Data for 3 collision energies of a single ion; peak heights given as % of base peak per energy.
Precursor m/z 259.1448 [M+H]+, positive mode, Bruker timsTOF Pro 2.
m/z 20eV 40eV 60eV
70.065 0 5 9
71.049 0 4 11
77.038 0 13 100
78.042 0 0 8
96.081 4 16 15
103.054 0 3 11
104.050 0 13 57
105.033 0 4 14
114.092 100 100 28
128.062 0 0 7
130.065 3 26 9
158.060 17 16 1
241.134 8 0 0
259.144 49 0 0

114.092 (C6H12NO+) rules the low-energy spectrum, and 77.038 (C6H5+) rules the high-energy one.
Write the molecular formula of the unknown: C15H18N2O2
Report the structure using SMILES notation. OC1CCN(Cc2cc(-c3ccccc3)no2)CC1
